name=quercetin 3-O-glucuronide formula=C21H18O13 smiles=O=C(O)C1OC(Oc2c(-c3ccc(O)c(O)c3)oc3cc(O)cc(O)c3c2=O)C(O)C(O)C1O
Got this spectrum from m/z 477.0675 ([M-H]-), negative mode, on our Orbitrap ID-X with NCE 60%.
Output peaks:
high (above 30% of base peak): [151.003 [C7H3O4-]	178.998]
mid (5-30%): [107.014 [C6H3O2-]	121.029	163.003 [C8H3O4-]	245.045	255.029 [C14H7O5-]	301.034 [C15H9O7-]]
